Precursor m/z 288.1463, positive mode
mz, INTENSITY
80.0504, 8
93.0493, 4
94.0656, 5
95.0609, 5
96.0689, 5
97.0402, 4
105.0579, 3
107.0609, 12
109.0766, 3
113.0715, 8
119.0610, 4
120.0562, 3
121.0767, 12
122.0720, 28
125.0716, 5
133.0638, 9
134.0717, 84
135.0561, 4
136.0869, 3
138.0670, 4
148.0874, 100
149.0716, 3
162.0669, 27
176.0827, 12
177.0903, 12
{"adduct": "[M+H]+", "formula": "C14H17N5O2", "fragments": "176.0827 C9H10N3O+; 162.0669 C8H8N3O+; 148.0874 C8H10N3+; 134.0717 C7H8N3+; 122.0720 C6H8N3+; 113.0715 C5H9N2O+; 107.0609 C6H7N2+; 80.0504 C5H6N+", "smiles": "CCn1cc(OCc2cc(-c3cnn(C)c3C)no2)cn1", "name": "3-(1,5-dimethyl-1H-pyrazol-4-yl)-5-{[(1-ethyl-1H-pyrazol-4-yl)oxy]methyl}-1,2-oxazole", "instrument": "Bruker timsTOF Pro 2", "collision_energy": "40 eV", "ccs": "175.4"}
